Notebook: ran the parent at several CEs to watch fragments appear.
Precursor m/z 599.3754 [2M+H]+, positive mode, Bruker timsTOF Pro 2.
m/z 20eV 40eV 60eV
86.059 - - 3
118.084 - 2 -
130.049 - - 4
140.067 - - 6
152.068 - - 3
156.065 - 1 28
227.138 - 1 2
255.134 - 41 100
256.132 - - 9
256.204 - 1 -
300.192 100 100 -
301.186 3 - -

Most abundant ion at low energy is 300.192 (C14H26N3O4+); at high energy it is 255.134 (C12H19N2O4+).
1. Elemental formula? C14H25N3O4
2. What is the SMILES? CC(C)N1CC(C(=O)N(CCN(C)C)CC(=O)O)CC1=O
3. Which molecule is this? 2-{N-[2-(dimethylamino)ethyl]-1-[5-oxo-1-(propan-2-yl)pyrrolidin-3-yl]formamido}acetic acid
